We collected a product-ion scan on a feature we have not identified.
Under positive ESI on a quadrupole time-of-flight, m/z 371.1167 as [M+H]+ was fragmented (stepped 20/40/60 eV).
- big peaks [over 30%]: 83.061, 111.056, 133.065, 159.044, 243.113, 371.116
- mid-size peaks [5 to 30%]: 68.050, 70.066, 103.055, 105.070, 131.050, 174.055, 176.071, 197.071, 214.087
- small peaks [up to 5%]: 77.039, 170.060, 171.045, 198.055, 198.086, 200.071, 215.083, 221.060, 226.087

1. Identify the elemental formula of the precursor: C20H20ClN2O3+
2. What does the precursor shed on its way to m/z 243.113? C6H5ClO
3. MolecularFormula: C20H19ClN2O3
4. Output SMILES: O=C(NC1CCNC1)c1oc2ccccc2c1COc1ccccc1Cl
